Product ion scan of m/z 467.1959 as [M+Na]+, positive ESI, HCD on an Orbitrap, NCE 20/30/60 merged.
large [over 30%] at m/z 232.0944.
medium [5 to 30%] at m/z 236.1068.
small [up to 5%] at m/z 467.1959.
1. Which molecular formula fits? C27H28N2O4
2. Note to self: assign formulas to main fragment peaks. 236.1068 C16H14NO+; 232.0944 C11H15NNaO3+
3. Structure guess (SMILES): CCN(C(=O)COc1ccccc1OC)C(c1ccc(OC)cc1)c1c[nH]c2ccccc12
